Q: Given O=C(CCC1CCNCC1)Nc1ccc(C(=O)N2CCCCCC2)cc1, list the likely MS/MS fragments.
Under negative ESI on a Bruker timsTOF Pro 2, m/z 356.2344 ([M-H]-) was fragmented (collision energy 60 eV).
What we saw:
356.238, 0.06 [C21H30N3O2-] / 257.127, 0.07 [C15H17N2O2-] / 255.154, 0.03 / 217.134, 1.00 [C13H17N2O-] / 187.088, 0.03 [C11H11N2O-] / 92.051, 0.40 [C6H6N-]
91.043, 0.03 [C6H5N-] / 90.035, 0.03 [C6H4N-]
